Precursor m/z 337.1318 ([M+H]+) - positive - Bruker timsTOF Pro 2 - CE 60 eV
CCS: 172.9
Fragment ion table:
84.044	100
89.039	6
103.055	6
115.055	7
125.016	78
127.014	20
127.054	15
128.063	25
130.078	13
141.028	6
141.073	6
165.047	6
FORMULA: C17H21ClN2O3
SMILES: O=C1CCC(C(=O)NCC2(c3ccccc3Cl)CCOCC2)N1
